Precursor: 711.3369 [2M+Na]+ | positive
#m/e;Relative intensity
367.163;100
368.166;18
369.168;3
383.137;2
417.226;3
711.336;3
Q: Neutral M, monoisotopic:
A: 344.1736
Q: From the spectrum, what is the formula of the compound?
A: C19H24N2O4
Q: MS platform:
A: Bruker timsTOF Pro 2
Q: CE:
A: 20 eV
Q: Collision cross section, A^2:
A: 272.3
